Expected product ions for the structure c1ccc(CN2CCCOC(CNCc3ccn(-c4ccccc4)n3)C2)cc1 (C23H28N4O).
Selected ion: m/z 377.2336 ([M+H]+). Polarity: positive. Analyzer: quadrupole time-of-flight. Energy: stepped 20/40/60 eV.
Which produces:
strong (>30%): 157.077 377.235
medium (5-30%): 91.054 116.050 117.057 130.065 134.097 204.139
weak (<5%): 77.039 103.054
Collision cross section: 186.3
